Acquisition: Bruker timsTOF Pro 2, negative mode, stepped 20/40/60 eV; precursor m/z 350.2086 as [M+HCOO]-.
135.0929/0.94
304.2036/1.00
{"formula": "C17H27N3O2", "fragments": "304.2036 C17H26N3O2-, 135.0929 C8H11N2-", "smiles": "COC1(C)CC(NC(=O)Nc2c(C)cc(C)nc2C)C1(C)C", "name": "3-(3-methoxy-2,2,3-trimethylcyclobutyl)-1-(2,4,6-trimethylpyridin-3-yl)urea"}
